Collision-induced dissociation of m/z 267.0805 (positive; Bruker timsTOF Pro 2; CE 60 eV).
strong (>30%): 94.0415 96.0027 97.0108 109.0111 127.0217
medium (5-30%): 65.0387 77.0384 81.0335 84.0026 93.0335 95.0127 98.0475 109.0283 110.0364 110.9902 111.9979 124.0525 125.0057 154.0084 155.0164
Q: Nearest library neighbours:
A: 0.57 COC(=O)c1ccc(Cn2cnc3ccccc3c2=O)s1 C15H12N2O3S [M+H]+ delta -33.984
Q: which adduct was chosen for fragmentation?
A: [M+H]+
Q: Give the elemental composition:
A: C12H14N2O3S
Q: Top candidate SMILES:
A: COc1ccc(SCc2nnc(C)o2)cc1OC
